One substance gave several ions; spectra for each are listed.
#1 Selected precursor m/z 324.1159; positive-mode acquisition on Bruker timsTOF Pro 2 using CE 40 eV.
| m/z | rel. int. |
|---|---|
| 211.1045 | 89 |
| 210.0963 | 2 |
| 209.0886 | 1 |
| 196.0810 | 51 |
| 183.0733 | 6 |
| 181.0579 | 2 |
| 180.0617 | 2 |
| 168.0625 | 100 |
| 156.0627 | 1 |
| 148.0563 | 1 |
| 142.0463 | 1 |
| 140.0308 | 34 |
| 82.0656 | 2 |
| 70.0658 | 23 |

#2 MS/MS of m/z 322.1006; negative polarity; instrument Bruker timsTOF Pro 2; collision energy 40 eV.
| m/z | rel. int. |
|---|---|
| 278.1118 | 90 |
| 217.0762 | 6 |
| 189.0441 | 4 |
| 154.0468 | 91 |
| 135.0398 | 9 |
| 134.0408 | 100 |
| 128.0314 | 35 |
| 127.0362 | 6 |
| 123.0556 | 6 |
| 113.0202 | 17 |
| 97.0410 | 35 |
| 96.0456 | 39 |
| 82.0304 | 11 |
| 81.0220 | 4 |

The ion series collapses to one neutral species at 323.1086 from 324.1159 as [M+H]+; 323.1079 from 322.1006 as [M-H]-.
Question: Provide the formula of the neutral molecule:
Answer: C15H15F2N3O3
Question: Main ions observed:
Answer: from the [M+H]+ precursor, 211.1045 C11H13F2N2+, 196.0810 C10H10F2N2+, 168.0625 C9H8F2N+, 140.0308 C7H4F2N+, 70.0658 C4H8N+
Question: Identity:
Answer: 2-{[4-(2,5-difluorophenyl)piperazin-1-yl]methyl}-1,3-oxazole-4-carboxylic acid
Question: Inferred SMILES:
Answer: O=C(O)c1coc(CN2CCN(c3cc(F)ccc3F)CC2)n1
